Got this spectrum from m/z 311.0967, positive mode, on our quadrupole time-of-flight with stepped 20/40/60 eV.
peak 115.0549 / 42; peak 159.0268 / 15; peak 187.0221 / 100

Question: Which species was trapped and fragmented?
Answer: [M+H]+
Question: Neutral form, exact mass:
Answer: 310.0888
Question: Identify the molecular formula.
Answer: C16H14N4OS
Question: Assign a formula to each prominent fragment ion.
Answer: 187.0221 C11H7OS+; 159.0268 C10H7S+
Question: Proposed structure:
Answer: O=C(c1sccc1-c1ccccc1)N1CC(n2ccnn2)C1
